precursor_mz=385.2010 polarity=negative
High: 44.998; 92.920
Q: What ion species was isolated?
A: [M+Cl]-
Q: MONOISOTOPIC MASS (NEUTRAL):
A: 350.2318
Q: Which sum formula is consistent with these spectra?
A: C18H30N4O3
Q: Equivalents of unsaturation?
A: 6
Q: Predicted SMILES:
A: CCc1onc(C)c1NC(=O)NCC1(N2CCOCC2)CCCCC1
Q: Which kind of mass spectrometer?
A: Orbitrap ID-X
Q: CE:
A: 60% (normalized)
